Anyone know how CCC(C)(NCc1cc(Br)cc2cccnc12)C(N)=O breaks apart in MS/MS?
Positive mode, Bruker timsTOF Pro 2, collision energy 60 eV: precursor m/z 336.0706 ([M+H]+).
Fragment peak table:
mz,intensity,formula
141.058,100,C10H7N+
219.976,33,C10H7BrN+
114.047,11,
140.050,11,C10H6N+
